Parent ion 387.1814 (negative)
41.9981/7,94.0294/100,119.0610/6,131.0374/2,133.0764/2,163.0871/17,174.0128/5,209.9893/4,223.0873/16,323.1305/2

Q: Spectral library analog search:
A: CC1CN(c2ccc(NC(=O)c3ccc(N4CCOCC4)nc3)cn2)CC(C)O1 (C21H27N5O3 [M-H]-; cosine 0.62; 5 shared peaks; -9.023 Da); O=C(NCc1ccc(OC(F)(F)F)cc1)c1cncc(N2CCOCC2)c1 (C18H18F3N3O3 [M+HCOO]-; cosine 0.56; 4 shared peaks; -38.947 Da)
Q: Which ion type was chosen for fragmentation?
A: [M-H]-
Q: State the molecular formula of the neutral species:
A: C23H24N4O2
Q: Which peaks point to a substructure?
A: 41.9981 = cyanate
Q: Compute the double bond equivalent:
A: 14
Q: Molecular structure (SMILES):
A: Cc1ccc(Cc2ccccn2)cc1NC(=O)c1cncc(N2CCOCC2)c1
Q: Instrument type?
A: Orbitrap ID-X
Q: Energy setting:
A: NCE 60
